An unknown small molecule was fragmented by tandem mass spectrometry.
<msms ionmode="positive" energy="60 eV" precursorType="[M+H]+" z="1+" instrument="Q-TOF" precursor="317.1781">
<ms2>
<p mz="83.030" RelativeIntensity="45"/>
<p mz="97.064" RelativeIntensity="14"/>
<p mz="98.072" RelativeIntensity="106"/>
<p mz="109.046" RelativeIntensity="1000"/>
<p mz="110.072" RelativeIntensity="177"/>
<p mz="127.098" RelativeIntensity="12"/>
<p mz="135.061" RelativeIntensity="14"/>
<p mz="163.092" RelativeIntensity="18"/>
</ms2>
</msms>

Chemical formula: C17H21FN4O
Structural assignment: Cn1cnnc1CCNC(=O)C1(c2ccc(F)cc2)CCCC1
